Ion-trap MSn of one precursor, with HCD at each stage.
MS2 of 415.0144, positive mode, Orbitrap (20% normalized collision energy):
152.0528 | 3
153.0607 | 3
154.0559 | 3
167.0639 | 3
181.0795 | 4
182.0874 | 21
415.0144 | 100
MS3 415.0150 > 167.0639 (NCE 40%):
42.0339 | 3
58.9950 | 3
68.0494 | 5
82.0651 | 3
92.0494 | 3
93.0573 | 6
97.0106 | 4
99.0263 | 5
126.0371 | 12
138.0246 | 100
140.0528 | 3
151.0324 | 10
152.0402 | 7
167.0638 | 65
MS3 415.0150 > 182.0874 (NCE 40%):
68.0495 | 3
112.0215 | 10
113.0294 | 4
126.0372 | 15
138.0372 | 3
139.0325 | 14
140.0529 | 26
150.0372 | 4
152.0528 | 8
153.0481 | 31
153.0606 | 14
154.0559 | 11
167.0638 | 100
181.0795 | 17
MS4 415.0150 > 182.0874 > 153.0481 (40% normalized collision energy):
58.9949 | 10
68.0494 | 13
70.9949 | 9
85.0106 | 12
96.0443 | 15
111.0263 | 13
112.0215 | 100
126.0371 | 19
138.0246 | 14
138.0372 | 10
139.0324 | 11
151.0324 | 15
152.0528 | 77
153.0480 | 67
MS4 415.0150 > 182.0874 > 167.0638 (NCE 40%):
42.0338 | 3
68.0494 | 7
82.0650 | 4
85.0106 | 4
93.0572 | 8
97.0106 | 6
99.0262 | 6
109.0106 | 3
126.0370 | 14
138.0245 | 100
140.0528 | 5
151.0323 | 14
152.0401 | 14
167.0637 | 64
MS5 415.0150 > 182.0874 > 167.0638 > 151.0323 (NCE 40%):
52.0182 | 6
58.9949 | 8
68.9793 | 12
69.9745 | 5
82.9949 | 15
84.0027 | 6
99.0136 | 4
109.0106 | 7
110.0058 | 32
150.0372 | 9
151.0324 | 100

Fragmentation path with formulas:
C16H20BrN2O2S2+ -(C8H9BrO2S)-> C8H11N2S+
C16H20BrN2O2S2+ -(C7H6BrO2S)-> C9H14N2S+ -(C2H5)-> C7H9N2S+
C16H20BrN2O2S2+ -(C7H6BrO2S)-> C9H14N2S+ -(CH3)-> C8H11N2S+ -(CH4)-> C7H7N2S+
ADDUCT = [M+H]+
FORMULA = C16H19BrN2O2S2
SMILES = Cc1ccc(Br)c(S(=O)(=O)N(C)C2CCCc3nc(C)sc32)c1
